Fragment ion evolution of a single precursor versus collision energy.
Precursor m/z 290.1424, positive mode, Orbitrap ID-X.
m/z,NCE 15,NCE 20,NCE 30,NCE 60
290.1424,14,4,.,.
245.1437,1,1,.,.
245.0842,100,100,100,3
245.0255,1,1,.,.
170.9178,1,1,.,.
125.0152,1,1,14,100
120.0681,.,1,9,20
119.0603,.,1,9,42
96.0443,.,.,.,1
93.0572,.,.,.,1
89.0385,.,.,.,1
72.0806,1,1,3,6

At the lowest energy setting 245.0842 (C14H14ClN2+) is the base peak; at the highest, 125.0152 (C7H6Cl+) is.
ADDUCT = [M+H]+
FRAGMENTS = 245.0842 C14H14ClN2+, 125.0152 C7H6Cl+, 120.0681 C7H8N2+, 119.0603 C7H7N2+
FORMULA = C16H20ClN3
CLASS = Benzene and substituted derivatives / Benzylamines
SMILES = CN(C)CCN(Cc1ccc(Cl)cc1)c1ccccn1
NAME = Chloropyramine
